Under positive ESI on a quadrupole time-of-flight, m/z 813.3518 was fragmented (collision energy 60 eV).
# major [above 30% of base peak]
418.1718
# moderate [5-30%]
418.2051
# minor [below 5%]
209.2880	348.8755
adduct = [2M+Na]+
formula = C20H24F3N3O2
precursor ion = C40H48F6N6NaO4+
